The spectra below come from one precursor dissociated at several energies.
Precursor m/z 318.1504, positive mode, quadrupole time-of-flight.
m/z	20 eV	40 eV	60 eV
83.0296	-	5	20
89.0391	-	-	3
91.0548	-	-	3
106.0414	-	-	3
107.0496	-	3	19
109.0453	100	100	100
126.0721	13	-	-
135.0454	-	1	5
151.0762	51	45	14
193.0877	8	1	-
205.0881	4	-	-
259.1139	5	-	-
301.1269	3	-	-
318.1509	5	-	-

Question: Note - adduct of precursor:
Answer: [M+H]+
Question: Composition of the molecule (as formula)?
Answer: C18H20FNO3
Question: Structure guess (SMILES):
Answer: COc1ccc(CCC(=O)NCc2ccc(F)cc2)cc1OC
